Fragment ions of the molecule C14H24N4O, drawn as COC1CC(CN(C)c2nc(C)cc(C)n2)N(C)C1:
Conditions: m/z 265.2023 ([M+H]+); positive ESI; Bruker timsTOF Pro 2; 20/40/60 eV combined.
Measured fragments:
strong (>30%): 128.1075 265.2027
medium (5-30%): 96.0813 94.0655 81.0572 80.0496
weak (<5%): 82.0649 84.0808 85.0648 68.0497 79.0544 100.0761
CCS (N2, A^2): 156.9
